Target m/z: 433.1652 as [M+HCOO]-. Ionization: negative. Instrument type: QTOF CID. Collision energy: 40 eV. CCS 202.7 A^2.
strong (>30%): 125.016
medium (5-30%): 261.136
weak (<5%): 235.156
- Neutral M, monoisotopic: 388.1666
- Elemental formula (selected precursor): C21H26ClN4O4-
- Assigned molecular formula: C20H25ClN4O2
- Structure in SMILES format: CC(C)NC(=O)c1cnn2c1CC(CNC(=O)Cc1cccc(Cl)c1)CC2
